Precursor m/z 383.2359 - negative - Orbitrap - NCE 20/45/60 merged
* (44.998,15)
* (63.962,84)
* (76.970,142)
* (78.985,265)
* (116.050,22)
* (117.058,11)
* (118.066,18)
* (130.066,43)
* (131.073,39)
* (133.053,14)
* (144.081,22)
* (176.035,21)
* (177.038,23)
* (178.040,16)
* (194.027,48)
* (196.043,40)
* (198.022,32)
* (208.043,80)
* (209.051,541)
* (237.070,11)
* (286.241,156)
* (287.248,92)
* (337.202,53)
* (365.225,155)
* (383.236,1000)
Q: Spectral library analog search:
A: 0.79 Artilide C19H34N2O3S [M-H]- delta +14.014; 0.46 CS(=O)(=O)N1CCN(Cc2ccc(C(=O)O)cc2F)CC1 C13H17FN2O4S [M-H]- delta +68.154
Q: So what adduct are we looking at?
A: [M-H]-
Q: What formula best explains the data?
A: C20H36N2O3S
Q: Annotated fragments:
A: 365.225 C20H33N2O2S-, 287.248 C19H31N2-, 209.051 C10H11NO2S-, 78.985 CH3O2S-, 76.970 CHO2S-
Q: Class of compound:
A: Benzene and substituted derivatives / Phenylbutylamines
Q: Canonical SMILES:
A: CCCCCCCN(CC)CCCC(O)c1ccc(NS(C)(=O)=O)cc1
Q: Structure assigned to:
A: Ibutilide
